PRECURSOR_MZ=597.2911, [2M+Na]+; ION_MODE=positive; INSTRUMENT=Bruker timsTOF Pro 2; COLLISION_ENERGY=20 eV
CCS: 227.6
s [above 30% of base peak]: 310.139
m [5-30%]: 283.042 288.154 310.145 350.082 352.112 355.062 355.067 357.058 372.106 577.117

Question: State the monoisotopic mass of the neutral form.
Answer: 287.1521
Question: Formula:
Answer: C17H21NO3
Question: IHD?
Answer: 8
